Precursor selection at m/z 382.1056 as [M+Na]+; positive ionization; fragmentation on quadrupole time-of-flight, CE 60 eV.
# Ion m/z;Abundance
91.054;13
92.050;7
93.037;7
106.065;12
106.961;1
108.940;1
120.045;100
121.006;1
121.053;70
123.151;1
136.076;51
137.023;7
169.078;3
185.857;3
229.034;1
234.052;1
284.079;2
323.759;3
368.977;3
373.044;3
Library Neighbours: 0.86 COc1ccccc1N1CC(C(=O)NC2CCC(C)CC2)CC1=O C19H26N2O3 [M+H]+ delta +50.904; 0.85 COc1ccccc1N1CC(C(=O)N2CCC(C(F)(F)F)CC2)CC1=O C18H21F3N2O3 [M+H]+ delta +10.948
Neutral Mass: 359.1169
Formula: C19H18FNO5
Diagnostic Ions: 91.054 = benzyl/tropylium
Name: 3-[(3,4-dihydro-2H-1,5-benzodioxepin-6-yl)formamido]-2-(4-fluorophenyl)propanoic acid
Smiles: O=C(NCC(C(=O)O)c1ccc(F)cc1)c1cccc2c1OCCCO2
